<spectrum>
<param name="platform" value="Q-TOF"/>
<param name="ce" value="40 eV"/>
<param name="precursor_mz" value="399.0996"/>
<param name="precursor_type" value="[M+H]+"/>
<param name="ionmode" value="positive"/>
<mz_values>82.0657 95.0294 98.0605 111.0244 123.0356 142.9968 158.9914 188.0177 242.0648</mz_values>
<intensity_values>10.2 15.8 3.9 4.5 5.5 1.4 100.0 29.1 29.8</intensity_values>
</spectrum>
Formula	C18H17F3N2O3S
Fragments	242.0648 C11H13FNO2S+, 188.0177 C7H7FNO2S+, 158.9914 C6H4FO2S+
Smiles	O=C(Nc1cccc(F)c1F)C1CCN(S(=O)(=O)c2ccccc2F)CC1
